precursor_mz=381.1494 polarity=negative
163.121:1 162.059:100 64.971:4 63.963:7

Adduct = [M+HCOO]-
Formula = C17H24N2O3S
Fragments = 162.059 C6H12NO2S-; 64.971 HO2S-; 63.963 O2S-
Rdbe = 7
Smiles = O=C(NCc1ccc2c(c1)CCC2)NCC1CCS(=O)(=O)CC1
Instrument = Bruker timsTOF Pro 2
Collision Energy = 40 eV
Ccs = 195.1
